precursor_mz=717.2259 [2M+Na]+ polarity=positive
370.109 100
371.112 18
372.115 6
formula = C18H21NO4S
instrument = Bruker timsTOF Pro 2
collision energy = 20 eV
ccs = 259.1
